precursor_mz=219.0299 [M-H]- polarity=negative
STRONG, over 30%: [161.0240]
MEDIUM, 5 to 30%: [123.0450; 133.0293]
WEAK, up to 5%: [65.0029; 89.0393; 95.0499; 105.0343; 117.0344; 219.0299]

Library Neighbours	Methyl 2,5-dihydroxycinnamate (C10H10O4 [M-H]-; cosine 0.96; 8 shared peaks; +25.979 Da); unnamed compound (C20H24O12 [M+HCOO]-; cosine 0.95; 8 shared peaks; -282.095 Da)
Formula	C11H8O5
Fragments	161.0240 C9H5O3-; 133.0293 C8H5O2-; 117.0344 C8H5O-
Class	Phenylpropanoids and polyketides / Coumarins and derivatives
Smiles	O=C(O)COc1ccc2ccc(=O)oc2c1
Instrument	Orbitrap ID-X
Collision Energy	merged NCE 15/20/60
